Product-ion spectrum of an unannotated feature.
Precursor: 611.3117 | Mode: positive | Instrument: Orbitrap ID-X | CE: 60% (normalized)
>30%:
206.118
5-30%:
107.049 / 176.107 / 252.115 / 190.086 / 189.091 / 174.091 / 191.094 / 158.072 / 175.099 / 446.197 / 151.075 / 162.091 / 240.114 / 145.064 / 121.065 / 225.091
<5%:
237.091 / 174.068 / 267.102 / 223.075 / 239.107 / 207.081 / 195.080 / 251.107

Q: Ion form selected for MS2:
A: [M+H]+
Q: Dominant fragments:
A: 252.115 C17H16O2+, 206.118 C12H16NO2+, 190.086 C11H12NO2+, 176.107 C11H14NO+, 107.049 C7H7O+
Q: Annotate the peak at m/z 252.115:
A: C17H16O2+
Q: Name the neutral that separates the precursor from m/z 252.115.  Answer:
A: C20H27N2O4
Q: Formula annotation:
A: C37H42N2O6
Q: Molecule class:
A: Organoheterocyclic compounds > Isoquinolines and derivatives > Benzylisoquinolines
Q: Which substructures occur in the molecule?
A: phenol, methoxy, tertiary amine, benzene ring
Q: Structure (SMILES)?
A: COc1cc2c(cc1OC)C(Cc1ccc(O)c(Oc3cc4c(cc3OC)CCN(C)C4Cc3ccc(O)cc3)c1)N(C)CC2
Q: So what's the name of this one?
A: Liensinine
